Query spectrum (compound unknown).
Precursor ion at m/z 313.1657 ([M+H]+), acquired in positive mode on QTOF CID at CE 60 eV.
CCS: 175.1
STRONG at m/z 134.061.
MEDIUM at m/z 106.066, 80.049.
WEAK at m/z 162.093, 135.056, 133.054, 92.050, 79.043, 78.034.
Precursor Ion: C17H21N4O2+
Fragments: 134.061 C8H8NO+, 106.066 C7H8N+, 80.049 C5H6N+
Formula: C17H20N4O2
Rdbe: 10
Smiles: Cc1cncc(NC(=O)NC2CCCOC2c2ccncc2)c1
Name: 3-(5-methylpyridin-3-yl)-1-[(2R,3S)-2-(pyridin-4-yl)oxan-3-yl]urea
